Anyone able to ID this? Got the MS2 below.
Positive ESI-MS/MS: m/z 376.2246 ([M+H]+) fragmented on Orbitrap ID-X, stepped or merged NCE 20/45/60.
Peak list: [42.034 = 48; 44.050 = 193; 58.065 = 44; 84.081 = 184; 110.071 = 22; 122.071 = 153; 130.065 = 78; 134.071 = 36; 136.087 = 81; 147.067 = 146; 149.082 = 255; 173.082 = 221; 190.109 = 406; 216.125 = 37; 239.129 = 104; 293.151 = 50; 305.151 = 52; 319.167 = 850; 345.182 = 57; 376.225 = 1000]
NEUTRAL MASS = 375.2171
PRECURSOR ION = C21H26N7+
FRAGMENTS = 319.167 C18H19N6+, 190.109 C9H12N5+, 173.082 C9H9N4+, 84.081 C5H10N+, 44.050 C2H6N+
FORMULA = C21H25N7
RDBE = 13
CLASS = Organoheterocyclic compounds > Diazinanes > Piperazines
GROUPS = tertiary amine, aniline nitrogen, benzene ring, piperazine, pyrazole, pyrimidine
SMILES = Cc1cc(Nc2cc(N3CCN(C)CC3)nc(C=Cc3ccccc3)n2)n[nH]1
